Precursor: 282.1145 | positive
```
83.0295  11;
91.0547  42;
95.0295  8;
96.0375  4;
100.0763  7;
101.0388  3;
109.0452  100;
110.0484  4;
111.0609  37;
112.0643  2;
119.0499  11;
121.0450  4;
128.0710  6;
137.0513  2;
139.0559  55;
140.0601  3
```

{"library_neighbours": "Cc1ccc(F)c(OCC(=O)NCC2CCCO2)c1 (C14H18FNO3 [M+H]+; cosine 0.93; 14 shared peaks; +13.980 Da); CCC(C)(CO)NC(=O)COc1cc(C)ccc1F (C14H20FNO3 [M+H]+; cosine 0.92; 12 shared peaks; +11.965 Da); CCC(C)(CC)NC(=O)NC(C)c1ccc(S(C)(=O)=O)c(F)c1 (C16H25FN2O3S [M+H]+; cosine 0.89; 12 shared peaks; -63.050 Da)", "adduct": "[M+H]+", "formula": "C14H16FNO4", "fragments": "139.0559 C8H8FO+; 111.0609 C7H8F+; 109.0452 C7H6F+; 91.0547 C7H7+; 83.0295 C5H4F+", "groups": "carboxylic acid, amide, benzene ring, aryl fluoride", "smiles": "Cc1ccc(F)c(OCC(=O)N(CC(=O)O)C2CC2)c1", "instrument": "Bruker timsTOF Pro 2", "collision_energy": "40 eV", "ccs": "162.6"}
